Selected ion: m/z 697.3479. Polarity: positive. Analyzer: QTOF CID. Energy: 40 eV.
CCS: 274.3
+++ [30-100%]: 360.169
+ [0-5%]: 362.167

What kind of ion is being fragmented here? [2M+Na]+. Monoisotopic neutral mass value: 337.1790. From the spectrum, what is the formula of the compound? C20H23N3O2.
